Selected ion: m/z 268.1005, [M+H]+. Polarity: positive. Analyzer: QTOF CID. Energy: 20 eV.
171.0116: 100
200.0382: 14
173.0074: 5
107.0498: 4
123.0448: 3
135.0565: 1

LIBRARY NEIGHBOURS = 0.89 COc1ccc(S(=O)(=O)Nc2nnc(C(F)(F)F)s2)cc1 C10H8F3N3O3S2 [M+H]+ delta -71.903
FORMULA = C13H17NO3S
PRECURSOR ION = C13H18NO3S+
FRAGMENTS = 200.0382 C8H10NO3S+; 171.0116 C7H7O3S+; 107.0498 C7H7O+
NEUTRAL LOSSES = C5H8 (isoprene (C5H8)) to 200.0382
GROUPS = methoxy; sulfonamide; benzene ring
SMILES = COc1ccc(S(=O)(=O)N2CC=C(C)CC2)cc1
